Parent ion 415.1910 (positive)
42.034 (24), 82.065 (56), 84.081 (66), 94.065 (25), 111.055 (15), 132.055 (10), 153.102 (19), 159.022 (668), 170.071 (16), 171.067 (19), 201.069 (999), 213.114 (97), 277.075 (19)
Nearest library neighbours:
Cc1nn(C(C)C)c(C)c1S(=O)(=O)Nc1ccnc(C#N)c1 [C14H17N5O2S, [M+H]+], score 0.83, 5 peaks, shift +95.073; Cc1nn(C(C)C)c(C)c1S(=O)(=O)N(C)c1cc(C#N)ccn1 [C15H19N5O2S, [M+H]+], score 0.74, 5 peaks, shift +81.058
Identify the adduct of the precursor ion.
[M+H]+
Monoisotopic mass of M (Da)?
414.1838
Which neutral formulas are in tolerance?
C20H26N6O2S (-0.2 ppm), C22H29F3O2S (-0.8 ppm), C16H29ClF2N4O4 (-2.0 ppm), C28H27FS (+4.8 ppm); 62 CHNOPSFCl formulas within 5 ppm
Formula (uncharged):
C20H26N6O2S
Interpreted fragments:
213.114 C12H13N4+; 201.069 C8H13N2O2S+; 159.022 C5H7N2O2S+; 84.081 C5H10N+; 82.065 C5H8N+
Predicted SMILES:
Cc1nn(C(C)C)c(C)c1S(=O)(=O)N1CCC2CN(c3ccc(C#N)cn3)CC21
Instrument:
Orbitrap ID-X
Energy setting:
NCE 45%
